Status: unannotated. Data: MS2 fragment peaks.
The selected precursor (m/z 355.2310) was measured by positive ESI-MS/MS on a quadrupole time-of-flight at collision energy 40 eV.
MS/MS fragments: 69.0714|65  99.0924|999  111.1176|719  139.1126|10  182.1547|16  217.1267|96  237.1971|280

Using [M+H]+, the arithmetic 355.2310 - 1.0073 gives 354.2237 Da for M.
30 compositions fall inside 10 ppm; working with C18H28F2N4O (+1.7 ppm; RDBE 6).
Main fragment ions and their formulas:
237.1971 C14H25N2O+, loss of C4H4F2N2
217.1267 C9H15F2N4+, loss of C9H14O
111.1176 C8H15+, loss of C10H14F2N4O
99.0924 C5H11N2+, loss of C13H18F2N2O
69.0714 C5H9+, loss of C13H20F2N4O
The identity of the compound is FC(F)n1ccnc1CN1CCN(C(=O)C2CCCCC2(C)C)CC1, formula C18H28F2N4O.
